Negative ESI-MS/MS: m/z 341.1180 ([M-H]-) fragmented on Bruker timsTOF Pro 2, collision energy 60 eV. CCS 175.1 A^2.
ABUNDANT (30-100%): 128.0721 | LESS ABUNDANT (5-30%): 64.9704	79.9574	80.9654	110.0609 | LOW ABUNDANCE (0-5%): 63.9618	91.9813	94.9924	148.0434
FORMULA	C15H22N2O5S
GROUPS	carboxylic acid, alcohol, sulfonamide, benzene ring, piperidine
NAME	1-[(2-hydroxy-3-phenylpropyl)sulfamoyl]piperidine-3-carboxylic acid
SMILES	O=C(O)C1CCCN(S(=O)(=O)NCC(O)Cc2ccccc2)C1
